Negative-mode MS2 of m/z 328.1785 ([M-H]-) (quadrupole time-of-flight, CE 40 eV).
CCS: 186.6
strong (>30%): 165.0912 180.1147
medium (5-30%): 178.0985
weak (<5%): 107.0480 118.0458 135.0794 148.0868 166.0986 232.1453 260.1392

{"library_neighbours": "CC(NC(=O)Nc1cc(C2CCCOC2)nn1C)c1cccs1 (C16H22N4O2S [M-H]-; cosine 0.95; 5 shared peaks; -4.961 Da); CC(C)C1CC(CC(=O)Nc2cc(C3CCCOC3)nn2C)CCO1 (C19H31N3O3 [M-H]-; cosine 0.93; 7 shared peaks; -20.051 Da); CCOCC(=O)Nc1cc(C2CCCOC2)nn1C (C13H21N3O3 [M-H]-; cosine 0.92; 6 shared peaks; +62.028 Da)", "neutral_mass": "329.1852", "candidate_formulas": "C17H23N5O2 (+1.8 ppm), C9H27N7O4S (+3.8 ppm), C9H28ClN9S (-5.8 ppm), C14H29F2NO3S (+6.5 ppm), C10H28FN7S2 (+7.9 ppm); 26 CHNOPSFCl formulas within 10 ppm", "formula": "C17H23N5O2", "rdbe": "9", "smiles": "C#CCCC1(CCC(=O)Nc2cc(C3CCCOC3)nn2C)N=N1"}
